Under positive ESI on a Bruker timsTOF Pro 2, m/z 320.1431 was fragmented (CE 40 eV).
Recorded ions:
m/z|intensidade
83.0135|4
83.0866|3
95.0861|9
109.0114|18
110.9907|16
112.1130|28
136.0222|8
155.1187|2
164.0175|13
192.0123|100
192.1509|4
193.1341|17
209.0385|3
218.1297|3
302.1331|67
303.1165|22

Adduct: [M+H]+
Neutral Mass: 319.1354
Precursor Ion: C16H22N3O2S+
Fragments: 302.1331 C16H20N3OS+, 192.0123 C9H6NO2S+, 112.1130 C7H14N+
Neutral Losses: H2O (water) to 302.1331
Formula: C16H21N3O2S
Rdbe: 8
Groups: amide, primary amine, piperidine, thiophene
Smiles: CC1CCCN(C(=O)Cc2coc(-c3cccs3)n2)C1CN
